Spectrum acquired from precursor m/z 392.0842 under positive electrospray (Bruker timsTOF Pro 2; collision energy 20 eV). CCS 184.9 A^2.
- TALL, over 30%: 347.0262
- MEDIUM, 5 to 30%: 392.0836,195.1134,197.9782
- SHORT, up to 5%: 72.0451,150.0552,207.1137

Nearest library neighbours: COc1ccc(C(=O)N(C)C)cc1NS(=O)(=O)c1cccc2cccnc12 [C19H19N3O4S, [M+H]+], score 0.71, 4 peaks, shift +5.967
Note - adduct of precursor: [M+H]+
Molecular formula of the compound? C18H18ClN3O3S
Report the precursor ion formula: C18H19ClN3O3S+
Which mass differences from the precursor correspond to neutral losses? C2H7N (dimethylamine or ethylamine) to 347.0262
Calc. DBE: 11
Inferred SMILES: COc1ccc(C(=O)N(C)C)cc1NCc1cnoc1-c1ccc(Cl)s1
